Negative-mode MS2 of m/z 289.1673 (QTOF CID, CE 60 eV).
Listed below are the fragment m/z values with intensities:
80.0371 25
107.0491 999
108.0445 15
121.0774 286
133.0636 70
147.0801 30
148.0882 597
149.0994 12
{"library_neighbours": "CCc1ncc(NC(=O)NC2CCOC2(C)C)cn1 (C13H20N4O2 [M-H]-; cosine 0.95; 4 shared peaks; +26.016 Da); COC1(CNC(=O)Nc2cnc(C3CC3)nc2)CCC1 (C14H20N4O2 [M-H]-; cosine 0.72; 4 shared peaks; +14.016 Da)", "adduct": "[M-H]-", "formula": "C15H22N4O2", "fragments": "148.0882 C8H10N3-; 121.0774 C7H9N2-", "rdbe": "7", "smiles": "CCOC1CC(NC(=O)Nc2cnc(CC3CC3)nc2)C1"}
